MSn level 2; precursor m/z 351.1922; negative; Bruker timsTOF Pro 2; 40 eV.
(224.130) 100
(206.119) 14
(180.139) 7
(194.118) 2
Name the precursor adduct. [M-H]-
Possible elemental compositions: C18H28N2O5 (-1.0 ppm), C13H29ClN6O3 (+1.4 ppm), C21H27F3O (-5.5 ppm), C17H33ClO5 (-6.2 ppm), C18H37ClS2 (-8.6 ppm); 36 CHNOPSFCl formulas within 10 ppm
Formula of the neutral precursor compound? C18H28N2O5
Which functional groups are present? carboxylic acid, amide, lactam, morpholine
Inferred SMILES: O=C(O)CC1CN(C(=O)C2CC(=O)N(C3CCCCCC3)C2)CCO1
